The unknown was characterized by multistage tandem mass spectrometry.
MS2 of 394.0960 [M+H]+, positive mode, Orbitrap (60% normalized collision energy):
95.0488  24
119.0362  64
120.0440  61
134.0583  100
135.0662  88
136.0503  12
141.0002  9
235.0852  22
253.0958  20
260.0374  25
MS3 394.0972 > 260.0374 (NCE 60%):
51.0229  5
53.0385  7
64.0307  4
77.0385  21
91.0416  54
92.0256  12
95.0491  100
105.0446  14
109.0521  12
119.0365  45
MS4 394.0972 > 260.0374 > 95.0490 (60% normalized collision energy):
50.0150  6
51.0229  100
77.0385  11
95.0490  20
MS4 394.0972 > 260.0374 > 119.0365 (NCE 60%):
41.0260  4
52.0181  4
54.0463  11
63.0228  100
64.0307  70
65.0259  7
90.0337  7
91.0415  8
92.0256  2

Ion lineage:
C19H16N5O3S+ -(C6H6N4)-> C13H10NO3S+ -(C6H5O2S)-> C7H5NO+
Which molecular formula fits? C19H15N5O3S. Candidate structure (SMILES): O=C(Nc1nc2ccncc2[nH]1)c1ccc(NS(=O)(=O)c2ccccc2)cc1.
